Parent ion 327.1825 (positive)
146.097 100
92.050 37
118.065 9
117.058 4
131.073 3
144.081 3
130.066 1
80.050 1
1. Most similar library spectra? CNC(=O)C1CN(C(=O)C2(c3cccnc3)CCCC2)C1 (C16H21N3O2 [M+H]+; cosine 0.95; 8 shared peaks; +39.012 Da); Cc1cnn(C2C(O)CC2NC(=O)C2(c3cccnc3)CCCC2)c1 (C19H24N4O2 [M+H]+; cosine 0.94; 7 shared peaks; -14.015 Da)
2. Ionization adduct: [M+H]+
3. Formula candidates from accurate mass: C12H28Cl2N6 (-0.1 ppm), C18H22N4O2 (+2.9 ppm), C15H23F5N2 (-8.9 ppm); 32 CHNOPSFCl formulas within 10 ppm
4. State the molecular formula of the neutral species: C18H22N4O2
5. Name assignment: N-[(1S,2R,3R)-3-hydroxy-2-(1H-pyrazol-1-yl)cyclobutyl]-1-(pyridin-3-yl)cyclopentane-1-carboxamide
6. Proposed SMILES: O=C(NC1CC(O)C1n1cccn1)C1(c2cccnc2)CCCC1
7. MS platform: Bruker timsTOF Pro 2
8. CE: 40 eV
9. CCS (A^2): 179.6
